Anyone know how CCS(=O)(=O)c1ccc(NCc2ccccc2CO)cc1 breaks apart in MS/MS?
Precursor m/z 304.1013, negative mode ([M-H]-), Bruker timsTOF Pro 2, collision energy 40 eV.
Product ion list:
big peaks, 30-100%	107.0388 139.9943 155.0045 169.0328 181.0900 184.0440 196.0766 197.0851
